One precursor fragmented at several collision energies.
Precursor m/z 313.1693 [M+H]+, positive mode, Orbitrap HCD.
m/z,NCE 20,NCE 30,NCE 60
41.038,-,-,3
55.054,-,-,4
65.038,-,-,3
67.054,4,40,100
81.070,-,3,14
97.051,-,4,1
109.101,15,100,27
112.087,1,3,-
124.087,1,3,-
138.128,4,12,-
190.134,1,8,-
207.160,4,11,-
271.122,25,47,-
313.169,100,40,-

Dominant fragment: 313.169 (C14H25N4O2S+) at low energy, 67.054 (C5H7+) at high energy.
{"fragments": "271.122 C11H19N4O2S+, 109.101 C8H13+, 81.070 C6H9+, 67.054 C5H7+", "formula": "C14H24N4O2S", "smiles": "CC(C)n1ncnc1CNS(=O)(=O)CC12CCC(CC1)C2"}
